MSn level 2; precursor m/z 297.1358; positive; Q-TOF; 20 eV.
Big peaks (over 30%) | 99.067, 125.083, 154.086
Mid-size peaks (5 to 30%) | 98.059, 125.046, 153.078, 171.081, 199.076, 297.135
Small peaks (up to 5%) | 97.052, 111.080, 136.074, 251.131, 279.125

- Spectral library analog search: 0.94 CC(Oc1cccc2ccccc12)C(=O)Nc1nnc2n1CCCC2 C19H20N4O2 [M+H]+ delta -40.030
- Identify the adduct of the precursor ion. [M+H]+
- Formula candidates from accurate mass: C16H16N4O2 (+4.0 ppm), C12H22ClFN2O3 (-6.0 ppm), C13H26ClO3P (-7.7 ppm); 30 CHNOPSFCl formulas within 10 ppm
- Formula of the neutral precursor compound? C16H16N4O2
- Precursor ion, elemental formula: C16H17N4O2+
- Annotated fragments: 199.076 C13H11O2+; 171.081 C12H11O+; 153.078 C6H9N4O+; 125.083 C5H9N4+; 99.067 C3H7N4+
- SMILES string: CC(Oc1cccc2ccccc12)C(=O)Nc1ncnn1C
